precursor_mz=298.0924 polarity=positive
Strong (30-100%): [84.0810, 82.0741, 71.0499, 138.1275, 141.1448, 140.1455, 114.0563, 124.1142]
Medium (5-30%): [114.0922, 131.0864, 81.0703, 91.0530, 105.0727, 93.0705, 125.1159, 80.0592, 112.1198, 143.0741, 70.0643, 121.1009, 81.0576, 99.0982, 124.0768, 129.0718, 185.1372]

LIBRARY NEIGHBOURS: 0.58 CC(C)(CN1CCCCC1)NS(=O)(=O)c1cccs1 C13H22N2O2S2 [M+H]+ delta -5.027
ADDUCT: [M+H]+
NEUTRAL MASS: 297.0846
CANDIDATE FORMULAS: C13H15NO7 (+0.9 ppm), C10H15F3N3O2P (-0.9 ppm), C11H17F2NO4S (+1.6 ppm), C11H20FNO3S2 (-5.9 ppm), C12H16N3O4P (-9.2 ppm); 38 CHNOPSFCl formulas within 10 ppm
FORMULA: C11H17F2NO4S
DIAGNOSTIC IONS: 84.0810 = tetrahydropyridinium (piperidine type)
SMILES: O=C(O)C1CCCN(S(=O)(=O)CC2CC(F)(F)C2)C1
NAME: 1-[(3,3-difluorocyclobutyl)methanesulfonyl]piperidine-3-carboxylic acid
INSTRUMENT: Bruker timsTOF Pro 2
COLLISION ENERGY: 40 eV
CCS: 171.2
